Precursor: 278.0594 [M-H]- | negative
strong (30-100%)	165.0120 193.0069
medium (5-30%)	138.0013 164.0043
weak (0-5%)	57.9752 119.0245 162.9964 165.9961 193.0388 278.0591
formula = C12H13N3O3S
fragments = 193.0069 C8H5N2O2S-; 165.0120 C7H5N2OS-; 164.0043 C7H4N2OS-; 138.0013 C6H4NOS-
smiles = N(C(=O)NC(C)C)c1nc2cc3c(cc2s1)OCO3
instrument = Orbitrap ID-X
collision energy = NCE 30%
